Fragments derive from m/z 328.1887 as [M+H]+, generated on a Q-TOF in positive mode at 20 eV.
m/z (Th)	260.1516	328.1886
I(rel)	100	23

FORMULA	C16H21N7O
FRAGMENTS	260.1516 C13H18N5O+
SMILES	CN(CCn1cccn1)C(=O)c1cc(C(C)(C)C)n2ncnc2n1
